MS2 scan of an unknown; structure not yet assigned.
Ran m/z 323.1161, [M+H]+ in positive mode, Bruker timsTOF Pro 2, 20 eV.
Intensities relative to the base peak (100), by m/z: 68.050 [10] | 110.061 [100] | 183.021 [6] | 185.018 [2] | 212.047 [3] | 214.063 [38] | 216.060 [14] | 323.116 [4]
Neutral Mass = 322.1084
Precursor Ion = C16H20ClN2O3+
Fragments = 214.063 C10H13ClNO2+; 183.021 C9H8ClO2+; 110.061 C6H8NO+; 68.050 C4H6N+
Formula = C16H19ClN2O3
Rdbe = 8
Groups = ester, methoxy, tertiary amine, benzene ring, aryl chloride
Smiles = c1(Cl)ccc(C(=O)OC)cc1CN(C)Cc1c(C)noc1C
Name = methyl 4-chloro-3-({[(3,5-dimethyl-1,2-oxazol-4-yl)methyl](methyl)amino}methyl)benzoate
